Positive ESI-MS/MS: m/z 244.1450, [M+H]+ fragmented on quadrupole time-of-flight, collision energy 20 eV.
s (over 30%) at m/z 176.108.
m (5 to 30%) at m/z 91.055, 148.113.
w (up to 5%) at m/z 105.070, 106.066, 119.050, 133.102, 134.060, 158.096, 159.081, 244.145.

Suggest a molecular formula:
C14H17N3O
Connectivity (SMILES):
CC(C)NC(=O)c1ccc(Cn2cccn2)cc1
